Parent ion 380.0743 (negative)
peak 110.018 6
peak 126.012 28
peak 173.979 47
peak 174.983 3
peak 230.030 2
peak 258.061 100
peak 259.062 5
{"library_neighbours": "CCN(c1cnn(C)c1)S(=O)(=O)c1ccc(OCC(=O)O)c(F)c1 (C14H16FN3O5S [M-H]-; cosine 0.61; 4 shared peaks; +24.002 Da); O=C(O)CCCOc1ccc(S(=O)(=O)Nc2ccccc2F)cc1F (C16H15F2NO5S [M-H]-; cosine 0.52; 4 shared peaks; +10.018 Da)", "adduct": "[M+Cl]-", "candidate_formulas": "C15H20FNO5S (+0.8 ppm), C12H21F2NO6S (-2.5 ppm), C10H16ClN9O3 (-4.5 ppm), C13H17ClF5N3 (+5.2 ppm); 71 CHNOPSFCl formulas within 10 ppm", "formula": "C15H20FNO5S", "precursor_ion": "C15H20ClFNO5S-", "fragments": "258.061 C11H13FNO3S-", "rdbe": "6", "groups": "carboxylic acid, sulfonamide, benzene ring, aryl fluoride", "name": "4-{4-[cyclobutyl(methyl)sulfamoyl]-2-fluorophenoxy}butanoic acid", "smiles": "CN(C1CCC1)S(=O)(=O)c1ccc(OCCCC(=O)O)c(F)c1", "instrument": "Bruker timsTOF Pro 2", "collision_energy": "40 eV", "ccs": "179.4"}
